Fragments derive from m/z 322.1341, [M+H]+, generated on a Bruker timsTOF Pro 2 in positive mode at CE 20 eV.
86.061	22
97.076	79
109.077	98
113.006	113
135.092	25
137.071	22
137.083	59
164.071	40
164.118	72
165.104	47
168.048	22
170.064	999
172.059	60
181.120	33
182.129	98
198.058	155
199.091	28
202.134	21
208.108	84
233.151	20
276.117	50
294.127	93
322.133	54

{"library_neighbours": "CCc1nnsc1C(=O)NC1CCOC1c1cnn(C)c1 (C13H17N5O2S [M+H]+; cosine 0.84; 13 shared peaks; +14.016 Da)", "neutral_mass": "321.1259", "candidate_formulas": "C14H19N5O2S (+2.7 ppm), C13H24ClN3O2S (-3.0 ppm), C11H18ClF2N7 (-3.7 ppm), C12H21FN3O4P (+4.5 ppm); 46 CHNOPSFCl formulas within 10 ppm", "formula": "C14H19N5O2S", "precursor_ion": "C14H20N5O2S+", "fragments": "208.108 C10H14N3O2+, 182.129 C9H16N3O+, 109.077 C6H9N2+", "groups": "amide; pyrazole", "smiles": "CCc1nnsc1C(=O)NC1CCOC1c1cnn(C)c1C", "name": "N-[(2R,3S)-2-(1,5-dimethyl-1H-pyrazol-4-yl)oxolan-3-yl]-4-ethyl-1,2,3-thiadiazole-5-carboxamide"}
